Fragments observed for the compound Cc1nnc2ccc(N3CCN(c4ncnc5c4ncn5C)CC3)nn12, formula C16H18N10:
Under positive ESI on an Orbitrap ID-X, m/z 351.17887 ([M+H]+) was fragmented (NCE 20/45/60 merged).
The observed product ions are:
351.17878 (100) | 176.09282 (43)
202.10839 (38) | 135.06611 (10)
107.05994 (3) | 133.05036 (3)
149.08174 (3) | 162.07694 (3)
150.07704 (3) | 70.06479 (2)
